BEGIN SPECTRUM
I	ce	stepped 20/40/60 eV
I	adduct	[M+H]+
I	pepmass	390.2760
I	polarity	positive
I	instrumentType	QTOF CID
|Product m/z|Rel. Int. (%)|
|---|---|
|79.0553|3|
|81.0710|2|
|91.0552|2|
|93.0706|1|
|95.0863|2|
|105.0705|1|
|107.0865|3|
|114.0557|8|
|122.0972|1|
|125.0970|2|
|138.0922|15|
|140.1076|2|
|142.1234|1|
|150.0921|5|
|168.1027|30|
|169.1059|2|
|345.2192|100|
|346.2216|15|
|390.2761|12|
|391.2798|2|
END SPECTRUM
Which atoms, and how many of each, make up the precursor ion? C22H36N3O3+
Assigned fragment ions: 345.2192 C20H29N2O3+; 168.1027 C9H14NO2+; 150.0921 C9H12NO+; 138.0922 C8H12NO+; 79.0553 C6H7+
Give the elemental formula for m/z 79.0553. C6H7+
Determine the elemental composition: C22H35N3O3
What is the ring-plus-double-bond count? 7
Functional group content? tertiary amine; urea; benzene ring; pyrrolidine
Report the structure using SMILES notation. CC(C)Oc1ccc(C(CNC(=O)N2CCC3(CCCOC3)C2)N(C)C)cc1
